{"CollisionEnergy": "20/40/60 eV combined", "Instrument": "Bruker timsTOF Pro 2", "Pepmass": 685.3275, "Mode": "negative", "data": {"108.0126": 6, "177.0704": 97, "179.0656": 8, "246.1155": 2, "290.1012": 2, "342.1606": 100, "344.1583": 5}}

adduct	[2M-H]-
neutral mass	343.1678
formula	C14H25N5O3S
precursor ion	C28H49N10O6S2-
smiles	CCNS(=O)(=O)C1CCN(C(=O)Nc2cnn(C(C)(C)C)c2)C1
